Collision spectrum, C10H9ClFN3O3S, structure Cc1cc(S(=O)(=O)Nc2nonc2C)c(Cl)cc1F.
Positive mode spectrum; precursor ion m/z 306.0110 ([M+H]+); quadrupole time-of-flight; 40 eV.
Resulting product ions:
107.029 16
108.037 4
116.990 3
131.006 8
143.006 100
159.001 27
171.012 18
206.968 9
